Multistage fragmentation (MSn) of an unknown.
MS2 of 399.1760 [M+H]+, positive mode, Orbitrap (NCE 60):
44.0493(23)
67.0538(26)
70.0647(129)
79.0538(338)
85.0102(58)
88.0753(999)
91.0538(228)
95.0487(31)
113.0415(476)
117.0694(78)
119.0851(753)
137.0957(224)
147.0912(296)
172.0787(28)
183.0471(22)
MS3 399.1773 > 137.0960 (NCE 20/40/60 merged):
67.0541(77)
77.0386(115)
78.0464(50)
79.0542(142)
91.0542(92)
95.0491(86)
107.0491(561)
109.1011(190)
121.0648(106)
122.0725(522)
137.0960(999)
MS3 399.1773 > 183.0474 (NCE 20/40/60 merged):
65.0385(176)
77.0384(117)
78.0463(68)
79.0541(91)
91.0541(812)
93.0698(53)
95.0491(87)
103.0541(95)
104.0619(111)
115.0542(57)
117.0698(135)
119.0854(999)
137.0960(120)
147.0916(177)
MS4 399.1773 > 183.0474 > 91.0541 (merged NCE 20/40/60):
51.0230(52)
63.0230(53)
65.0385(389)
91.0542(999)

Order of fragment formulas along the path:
C19H31N2O3S2+ -(C10H18N2O2S2)-> C9H13O+
C19H31N2O3S2+ -(C10H20N2OS)-> C9H11O2S+
Elemental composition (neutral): C19H30N2O3S2
Give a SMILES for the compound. Cc1cc(C)c(S(=O)(=O)NCC2(N3CCOCC3)CCSCC2)cc1C
